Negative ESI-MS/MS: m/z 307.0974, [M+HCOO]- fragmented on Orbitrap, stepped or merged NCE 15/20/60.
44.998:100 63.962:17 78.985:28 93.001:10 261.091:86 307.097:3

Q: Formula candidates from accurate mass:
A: C10H15F5O2 (-0.1 ppm), C9H16FN4O2P (-1.1 ppm), C10H18N2O4S (+1.8 ppm), C13H15ClN4 (+2.6 ppm), C13H14F4O (+4.3 ppm); 11 CHNOPSFCl formulas within 5 ppm
Q: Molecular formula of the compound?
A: C10H18N2O4S
Q: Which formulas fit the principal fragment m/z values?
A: 261.091 C10H17N2O4S-, 93.001 C2H5O2S-, 78.985 CH3O2S-, 63.962 O2S-
Q: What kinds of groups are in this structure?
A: sulfone, urea, morpholine
Q: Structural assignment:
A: O=S1(=O)CCCC(NC(=O)N2CCOCC2)C1
